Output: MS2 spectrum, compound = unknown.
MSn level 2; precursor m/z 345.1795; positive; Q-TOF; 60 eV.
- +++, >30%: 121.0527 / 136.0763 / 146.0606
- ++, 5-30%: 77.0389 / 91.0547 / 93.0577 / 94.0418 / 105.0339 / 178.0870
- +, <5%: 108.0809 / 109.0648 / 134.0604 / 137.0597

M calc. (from [M+H]+): 345.1795 - 1.0073 = 344.1722 Da
Accurate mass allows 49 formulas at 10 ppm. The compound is C17H23F3N2O2 (+3.1 ppm, 6 rings plus double bonds).
Given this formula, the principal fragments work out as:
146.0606 C9H8NO+, loss of C8H16F3NO
121.0527 C7H7NO+, loss of C10H17F3NO
105.0339 C7H5O+, loss of C10H19F3N2O
93.0577 C6H7N+, loss of C11H17F3NO2
77.0389 C6H5+, loss of C11H19F3N2O2; phenyl
Which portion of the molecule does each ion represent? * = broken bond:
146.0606 *Cc1ccc(*)c(NC(C)=O)c1
121.0527 *Nc1cc(*)ccc1OC
105.0339 *c1ccc(OC)c(*)c1
So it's COc1ccc(CNC2CCC(C(F)(F)F)CC2)cc1NC(C)=O, which fits C17H23F3N2O2.
